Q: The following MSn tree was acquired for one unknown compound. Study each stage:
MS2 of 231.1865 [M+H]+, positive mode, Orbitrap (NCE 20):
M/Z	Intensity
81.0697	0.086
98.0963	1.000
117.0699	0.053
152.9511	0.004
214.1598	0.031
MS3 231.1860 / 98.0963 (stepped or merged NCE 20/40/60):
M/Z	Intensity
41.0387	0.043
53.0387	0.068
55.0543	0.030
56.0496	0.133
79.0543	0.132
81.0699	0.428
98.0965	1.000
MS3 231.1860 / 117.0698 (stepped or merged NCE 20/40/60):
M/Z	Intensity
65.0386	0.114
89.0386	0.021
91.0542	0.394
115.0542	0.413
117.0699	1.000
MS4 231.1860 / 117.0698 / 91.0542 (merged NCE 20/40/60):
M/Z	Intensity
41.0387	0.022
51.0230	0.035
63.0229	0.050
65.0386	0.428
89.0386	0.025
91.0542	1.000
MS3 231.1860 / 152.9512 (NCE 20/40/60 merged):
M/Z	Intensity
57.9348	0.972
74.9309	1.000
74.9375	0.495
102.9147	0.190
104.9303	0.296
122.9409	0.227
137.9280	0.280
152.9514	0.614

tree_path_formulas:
C15H23N2+, minus C9H11N gives C6H12N+
C15H23N2+, minus C6H14N2 gives C9H9+, minus C2H2 gives C7H7+
Formula	C15H22N2
Smiles	NC1CCC(NC2CC2c2ccccc2)CC1
Name	Iadademstat
